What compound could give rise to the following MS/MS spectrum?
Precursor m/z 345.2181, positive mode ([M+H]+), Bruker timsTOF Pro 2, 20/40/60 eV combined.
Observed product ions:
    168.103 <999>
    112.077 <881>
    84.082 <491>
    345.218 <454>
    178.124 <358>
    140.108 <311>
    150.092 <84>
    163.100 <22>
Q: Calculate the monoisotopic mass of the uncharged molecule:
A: 344.2100
Q: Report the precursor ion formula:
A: C20H29N2O3+
Q: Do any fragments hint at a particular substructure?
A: 84.082 = tetrahydropyridinium (piperidine type)
Q: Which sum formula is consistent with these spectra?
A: C20H28N2O3
Q: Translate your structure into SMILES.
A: O=C(C1CCCN(C(=O)CC)C1)N1CCCc2c(C)ccc(OC)c21
